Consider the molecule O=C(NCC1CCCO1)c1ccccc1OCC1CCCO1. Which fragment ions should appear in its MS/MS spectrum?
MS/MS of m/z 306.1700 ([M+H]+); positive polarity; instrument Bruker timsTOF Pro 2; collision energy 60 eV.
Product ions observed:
mz,intensity
77.039,61
83.049,100
85.066,7
91.055,21
93.034,13
95.050,56
103.054,9
105.071,7
107.050,23
115.055,34
116.063,8
117.070,9
121.029,34
123.045,25
131.049,19
131.086,7
133.028,18
135.045,38
144.059,11
159.044,36
